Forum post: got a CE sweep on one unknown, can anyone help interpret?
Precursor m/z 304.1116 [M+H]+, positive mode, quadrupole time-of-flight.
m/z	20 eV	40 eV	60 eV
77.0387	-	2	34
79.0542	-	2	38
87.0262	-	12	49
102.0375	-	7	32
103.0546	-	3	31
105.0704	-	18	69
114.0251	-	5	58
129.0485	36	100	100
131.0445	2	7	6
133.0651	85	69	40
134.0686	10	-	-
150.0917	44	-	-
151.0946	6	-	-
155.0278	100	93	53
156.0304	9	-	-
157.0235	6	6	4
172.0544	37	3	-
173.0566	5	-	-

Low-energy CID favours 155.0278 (C6H7N2OS+), whereas high-energy CID favours 129.0485 (C5H9N2S+).
Elemental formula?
C15H17N3O2S
Output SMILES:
CCc1cnc(NC(=O)NC2c3ccccc3CC2O)s1
